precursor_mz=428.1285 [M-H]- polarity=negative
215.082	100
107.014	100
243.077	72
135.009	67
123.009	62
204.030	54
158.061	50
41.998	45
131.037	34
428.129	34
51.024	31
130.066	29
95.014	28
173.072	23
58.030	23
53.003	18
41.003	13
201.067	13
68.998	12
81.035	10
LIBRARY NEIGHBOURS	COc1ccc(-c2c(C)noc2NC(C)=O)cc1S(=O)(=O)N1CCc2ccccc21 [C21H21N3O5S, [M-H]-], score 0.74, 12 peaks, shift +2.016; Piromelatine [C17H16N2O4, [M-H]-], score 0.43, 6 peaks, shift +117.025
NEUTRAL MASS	429.1358
CANDIDATE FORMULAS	C21H23N3O5S (-0.2 ppm), C16H29ClF5NS2 (+1.8 ppm), C13H22ClF6N5O2 (-2.0 ppm), C14H26ClFN5O5P (+3.2 ppm), C20H26F2NO3PS (+4.4 ppm); 102 CHNOPSFCl formulas within 5 ppm
FORMULA	C21H23N3O5S
PRECURSOR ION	C21H22N3O5S-
FRAGMENTS	243.077 C13H11N2O3-, 215.082 C12H11N2O2-, 158.061 C10H8NO-
DIAGNOSTIC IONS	41.998 = cyanate
SMILES	c1(OC)ccc(-c2c(C)noc2NC(C)=O)cc1S(=O)(=O)N(C)c1ccc(C)cc1
NAME	N-(4-{4-METHOXY-3-[METHYL(4-METHYLPHENYL)SULFAMOYL]PHENYL}-3-METHYL-1,2-OXAZOL-5-YL)ACETAMIDE
INSTRUMENT	Orbitrap ID-X, MSn scans merged into one pseudo-MS2
COLLISION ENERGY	merged NCE 20/40/45/60
